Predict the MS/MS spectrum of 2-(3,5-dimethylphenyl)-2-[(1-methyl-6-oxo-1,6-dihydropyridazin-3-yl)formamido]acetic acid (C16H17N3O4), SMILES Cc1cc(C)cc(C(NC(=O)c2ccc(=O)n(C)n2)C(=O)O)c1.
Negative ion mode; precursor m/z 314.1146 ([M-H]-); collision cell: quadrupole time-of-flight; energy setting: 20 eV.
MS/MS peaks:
over 30% at m/z 213.1034, 227.1182, 270.1256 [C15H16N3O2-].
5 to 30% at m/z 139.0517 [C6H7N2O2-], 239.0841 [C14H11N2O2-], 270.1181.
up to 5% at m/z 109.0387.
Collision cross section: 270.7
